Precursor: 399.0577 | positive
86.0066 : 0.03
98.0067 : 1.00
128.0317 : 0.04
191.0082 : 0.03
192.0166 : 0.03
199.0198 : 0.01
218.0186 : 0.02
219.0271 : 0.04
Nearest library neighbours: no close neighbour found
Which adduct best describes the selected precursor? [M+H]+
Monoisotopic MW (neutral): 398.0494
What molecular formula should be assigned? C13H14F4N4O2S2
Which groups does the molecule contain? sulfonamide; pyridine; thiazole; trifluoromethyl
Resolved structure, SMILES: O=S(=O)(NCCCF)c1cnc(NCc2nccs2)c(C(F)(F)F)c1
Instrument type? Bruker timsTOF Pro 2
Collision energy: 60 eV
CCS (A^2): 184.3
